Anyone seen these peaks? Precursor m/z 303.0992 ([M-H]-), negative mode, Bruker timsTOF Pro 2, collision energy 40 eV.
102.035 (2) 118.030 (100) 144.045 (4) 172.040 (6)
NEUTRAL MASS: 304.1059
FORMULA: C15H16N2O5
PRECURSOR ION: C15H15N2O5-
FRAGMENTS: 172.040 C10H6NO2-; 144.045 C9H6NO-; 118.030 C7H4NO-
GROUPS: carboxylic acid, amide, nitrile, benzene ring, morpholine
SMILES: CC(Oc1cccc(C#N)c1)C(=O)N1CCOCC1C(=O)O
